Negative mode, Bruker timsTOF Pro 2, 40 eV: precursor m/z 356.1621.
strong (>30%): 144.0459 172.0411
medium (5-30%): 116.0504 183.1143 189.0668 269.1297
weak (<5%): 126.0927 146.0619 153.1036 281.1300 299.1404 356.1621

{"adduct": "[M-H]-", "formula": "C19H23N3O4", "smiles": "CNC(=O)C12CCOCC1CN(C(=O)CN1C(=O)Cc3ccccc31)C2"}
